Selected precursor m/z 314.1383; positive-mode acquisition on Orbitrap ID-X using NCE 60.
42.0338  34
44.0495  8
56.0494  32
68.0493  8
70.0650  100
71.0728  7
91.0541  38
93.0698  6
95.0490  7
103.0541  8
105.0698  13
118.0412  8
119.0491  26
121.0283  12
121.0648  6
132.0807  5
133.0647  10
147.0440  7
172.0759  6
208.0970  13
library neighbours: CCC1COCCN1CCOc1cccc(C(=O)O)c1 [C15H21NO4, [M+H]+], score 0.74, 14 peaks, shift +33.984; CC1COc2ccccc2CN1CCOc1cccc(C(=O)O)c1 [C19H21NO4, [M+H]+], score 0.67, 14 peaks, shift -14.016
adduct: [M+H]+
neutral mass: 313.1314
formula: C18H19NO4
diagnostic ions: 91.0541 = benzyl/tropylium
smiles: c1cccc2c1CN(CCOc1cccc(C(=O)O)c1)CCO2
